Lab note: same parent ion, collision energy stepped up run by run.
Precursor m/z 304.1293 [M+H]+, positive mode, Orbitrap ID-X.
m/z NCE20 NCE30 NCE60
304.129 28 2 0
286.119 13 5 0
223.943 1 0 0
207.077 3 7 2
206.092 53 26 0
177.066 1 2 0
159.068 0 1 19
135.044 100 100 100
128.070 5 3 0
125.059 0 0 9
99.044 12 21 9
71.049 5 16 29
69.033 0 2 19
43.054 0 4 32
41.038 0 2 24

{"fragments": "286.119 C15H16N3O3+, 206.092 C10H12N3O2+, 99.044 C5H7O2+, 71.049 C4H7O+, 69.033 C4H5O+, 43.054 C3H7+, 41.038 C3H5+", "formula": "C15H17N3O4", "smiles": "COc1ccc(-c2nc(CNC(=O)C3CCOC3)no2)cc1", "name": "N-{[5-(4-METHOXYPHENYL)-1,2,4-OXADIAZOL-3-YL]METHYL}OXOLANE-3-CARBOXAMIDE"}
